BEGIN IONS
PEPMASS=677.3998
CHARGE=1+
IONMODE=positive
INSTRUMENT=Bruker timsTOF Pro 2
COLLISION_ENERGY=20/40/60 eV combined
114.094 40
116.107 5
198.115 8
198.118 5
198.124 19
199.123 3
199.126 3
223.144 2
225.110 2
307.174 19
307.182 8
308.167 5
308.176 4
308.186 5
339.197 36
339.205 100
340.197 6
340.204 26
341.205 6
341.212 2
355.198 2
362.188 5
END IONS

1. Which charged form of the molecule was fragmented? [2M+H]+
2. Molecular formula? C16H26N4O4
3. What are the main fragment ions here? 198.124 C9H16N3O2+; 116.107 C6H14NO+
4. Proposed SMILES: COC1(CNC(=O)NC(c2nc(C)no2)C2CCOCC2)CCC1
